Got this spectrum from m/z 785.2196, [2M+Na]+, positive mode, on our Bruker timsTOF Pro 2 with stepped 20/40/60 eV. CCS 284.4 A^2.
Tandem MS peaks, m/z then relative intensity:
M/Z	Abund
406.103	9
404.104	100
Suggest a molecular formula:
C20H19N3O3S
